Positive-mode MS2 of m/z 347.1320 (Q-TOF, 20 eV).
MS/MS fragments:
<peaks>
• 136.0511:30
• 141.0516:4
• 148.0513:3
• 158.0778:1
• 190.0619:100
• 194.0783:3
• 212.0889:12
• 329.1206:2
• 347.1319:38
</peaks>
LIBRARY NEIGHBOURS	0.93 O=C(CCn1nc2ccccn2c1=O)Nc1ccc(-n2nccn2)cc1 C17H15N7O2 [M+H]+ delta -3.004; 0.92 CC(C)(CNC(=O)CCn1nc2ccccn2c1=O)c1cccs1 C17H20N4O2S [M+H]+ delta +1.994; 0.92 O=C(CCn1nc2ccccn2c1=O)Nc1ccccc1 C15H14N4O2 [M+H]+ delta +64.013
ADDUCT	[M+H]+
FORMULA	C17H16F2N4O2
PRECURSOR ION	C17H17F2N4O2+
FRAGMENTS	212.0889 C11H12F2NO+; 190.0619 C9H8N3O2+; 141.0516 C8H7F2+; 136.0511 C6H6N3O+
SMILES	O=C(CCn1nc2ccccn2c1=O)NCCc1c(F)cccc1F
NAME	N-[2-(2,6-difluorophenyl)ethyl]-3-{3-oxo-2H,3H-[1,2,4]triazolo[4,3-a]pyridin-2-yl}propanamide
